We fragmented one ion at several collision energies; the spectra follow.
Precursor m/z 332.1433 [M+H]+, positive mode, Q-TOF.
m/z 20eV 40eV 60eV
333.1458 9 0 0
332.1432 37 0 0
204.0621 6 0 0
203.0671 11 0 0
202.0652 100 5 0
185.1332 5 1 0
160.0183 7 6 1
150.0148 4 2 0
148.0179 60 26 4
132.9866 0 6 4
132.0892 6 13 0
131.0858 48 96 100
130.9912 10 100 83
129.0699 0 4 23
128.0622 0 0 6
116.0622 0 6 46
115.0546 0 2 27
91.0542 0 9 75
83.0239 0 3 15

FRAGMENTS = 131.0858 C10H11+; 130.9912 C3H3N2O2S+; 129.0699 C10H9+; 116.0622 C9H8+; 115.0546 C9H7+; 91.0542 C7H7+
FORMULA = C17H21N3O2S
SMILES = Cc1ccc2c(c1)CCC2NS(=O)(=O)c1cnn(C2CCC2)c1
NAME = 1-cyclobutyl-N-(5-methyl-2,3-dihydro-1H-inden-1-yl)-1H-pyrazole-4-sulfonamide
